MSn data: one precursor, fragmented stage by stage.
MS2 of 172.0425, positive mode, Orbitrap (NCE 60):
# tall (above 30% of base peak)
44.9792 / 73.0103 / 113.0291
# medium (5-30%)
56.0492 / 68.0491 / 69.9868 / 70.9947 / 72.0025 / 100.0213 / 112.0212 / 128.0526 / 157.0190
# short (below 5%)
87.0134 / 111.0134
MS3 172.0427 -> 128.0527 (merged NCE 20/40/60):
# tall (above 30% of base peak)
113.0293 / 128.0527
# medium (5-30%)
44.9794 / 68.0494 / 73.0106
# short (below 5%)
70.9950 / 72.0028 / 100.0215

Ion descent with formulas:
C7H10NO2S+ -(CO2)-> C6H10NS+
Question: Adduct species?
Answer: [M+H]+
Question: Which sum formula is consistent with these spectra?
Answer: C7H9NO2S
Question: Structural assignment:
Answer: CCc1nc(C)c(C(=O)O)s1
